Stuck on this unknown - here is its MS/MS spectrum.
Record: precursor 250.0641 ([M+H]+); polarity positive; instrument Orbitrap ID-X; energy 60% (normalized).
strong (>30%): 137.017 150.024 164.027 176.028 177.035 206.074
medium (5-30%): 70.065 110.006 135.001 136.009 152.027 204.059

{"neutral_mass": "249.0572", "precursor_ion": "C11H12N3O2S+", "fragments": "206.074 C10H12N3S+; 204.059 C10H10N3S+; 177.035 C8H7N3S+; 176.028 C8H6N3S+; 164.027 C7H6N3S+; 152.027 C6H6N3S+; 137.017 C6H5N2S+; 136.009 C6H4N2S+", "neutral_losses": "CO2 (carbon dioxide) to 206.074, CH2O2 (formic acid (or H2O + CO)) to 204.059", "diagnostic_ions": "70.065 = pyrrolinium (proline/pyrrolidine immonium)", "formula": "C11H11N3O2S", "rdbe": "8", "groups": "carboxylic acid, pyrrolidine, thiophene, pyrimidine", "name": "1-{thieno[2,3-d]pyrimidin-4-yl}pyrrolidine-2-carboxylic acid", "smiles": "O=C(O)C1CCCN1c1ncnc2sccc12"}
